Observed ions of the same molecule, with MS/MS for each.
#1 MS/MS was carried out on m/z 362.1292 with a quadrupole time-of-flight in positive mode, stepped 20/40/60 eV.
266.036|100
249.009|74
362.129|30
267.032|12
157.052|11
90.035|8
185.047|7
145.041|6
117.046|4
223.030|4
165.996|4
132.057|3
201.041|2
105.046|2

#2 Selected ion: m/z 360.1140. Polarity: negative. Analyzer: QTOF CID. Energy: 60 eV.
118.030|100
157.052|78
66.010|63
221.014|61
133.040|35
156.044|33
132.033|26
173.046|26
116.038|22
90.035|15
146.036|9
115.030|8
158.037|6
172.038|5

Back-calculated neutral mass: 361.1219 from 362.1292 as [M+H]+, 361.1213 from 360.1140 as [M-H]-.
What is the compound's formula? C16H19N5O3S
Fragment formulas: from the [M+H]+ precursor, 266.036 C9H8N5O3S+; 249.009 C9H5N4O3S+; 185.047 C9H5N4O+; 157.052 C8H5N4+
What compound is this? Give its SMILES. C1(NC(=O)c2nc3n(n2)-c2ccccc2S(=O)(=O)N3)CCCCCC1
